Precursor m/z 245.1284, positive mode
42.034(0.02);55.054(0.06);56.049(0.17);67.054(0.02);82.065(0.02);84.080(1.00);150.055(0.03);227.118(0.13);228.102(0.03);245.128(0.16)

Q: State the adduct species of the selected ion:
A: [M+H]+
Q: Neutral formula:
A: C14H16N2O2
Q: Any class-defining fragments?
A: 84.080 = tetrahydropyridinium (piperidine type)
Q: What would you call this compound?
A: 3-(piperidin-4-yl)-1H-indole-5-carboxylic acid
Q: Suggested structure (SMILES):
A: O=C(O)c1ccc2[nH]cc(C3CCNCC3)c2c1
Q: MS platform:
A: Orbitrap ID-X
Q: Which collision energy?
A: NCE 30
